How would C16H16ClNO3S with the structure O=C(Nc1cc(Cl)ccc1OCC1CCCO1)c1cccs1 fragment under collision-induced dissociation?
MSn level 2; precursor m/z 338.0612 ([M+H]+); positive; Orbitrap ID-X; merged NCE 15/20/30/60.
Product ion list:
110.990 100 C5H3OS+
85.064 24 C5H9O+
338.061 17 C16H17ClNO3S+
254.003 12 C11H9ClNO2S+
43.018 3 C2H3O+
67.054 3 C5H7+
320.050 3 C16H15ClNO2S+
